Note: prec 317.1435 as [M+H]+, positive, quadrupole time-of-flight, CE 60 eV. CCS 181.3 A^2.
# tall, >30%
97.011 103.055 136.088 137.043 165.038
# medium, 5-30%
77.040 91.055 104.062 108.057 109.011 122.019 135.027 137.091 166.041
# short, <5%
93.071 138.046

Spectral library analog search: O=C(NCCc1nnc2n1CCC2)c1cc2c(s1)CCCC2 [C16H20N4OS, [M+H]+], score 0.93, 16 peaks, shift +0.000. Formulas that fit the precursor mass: C16H20N4OS (+1.4 ppm), C15H22ClFN2O2 (+2.7 ppm), C21H17FN2 (-4.3 ppm), C18H21ClN2O (+6.3 ppm), C9H25N4O4PS (+8.9 ppm); 42 CHNOPSFCl formulas within 10 ppm. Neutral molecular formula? C16H20N4OS. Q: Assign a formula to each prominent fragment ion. 165.038 C9H9OS+; 137.043 C8H9S+; 136.088 C7H10N3+; 135.027 C8H7S+; 122.019 C7H6S+; 109.011 C6H5S+; 108.057 C5H6N3+; 97.011 C5H5S+. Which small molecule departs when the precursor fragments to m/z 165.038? C7H12N4. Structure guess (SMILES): C(=O)(NCCc1nnc2n1CCC2)c1csc2c1CCCC2.
